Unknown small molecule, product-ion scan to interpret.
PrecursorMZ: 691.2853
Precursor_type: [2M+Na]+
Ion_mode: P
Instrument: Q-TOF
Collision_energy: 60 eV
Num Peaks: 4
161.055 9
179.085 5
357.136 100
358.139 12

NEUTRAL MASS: 334.1463
FORMULA: C16H22N4O2S
GROUPS: thiazole
SMILES: CCCC1CCc2c(sc(=O)n2Cc2nnc3n2CCOC3)C1
